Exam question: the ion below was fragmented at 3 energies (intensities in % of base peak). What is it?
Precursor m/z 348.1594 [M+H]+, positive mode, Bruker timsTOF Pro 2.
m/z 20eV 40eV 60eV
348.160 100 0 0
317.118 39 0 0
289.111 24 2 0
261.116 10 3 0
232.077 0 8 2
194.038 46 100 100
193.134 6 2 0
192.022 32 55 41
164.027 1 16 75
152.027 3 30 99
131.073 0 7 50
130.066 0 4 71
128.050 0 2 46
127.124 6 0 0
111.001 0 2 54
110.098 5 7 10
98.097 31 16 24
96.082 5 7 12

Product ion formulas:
317.118 C16H18ClN4O+, 111.001 C6H4Cl+, 110.098 C7H12N+, 98.097 C6H12N+, 96.082 C6H10N+
Which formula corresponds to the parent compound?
C17H22ClN5O
Structure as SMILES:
Cc1c(C(=O)N2CCC(CNC)CC2)nnn1-c1ccccc1Cl
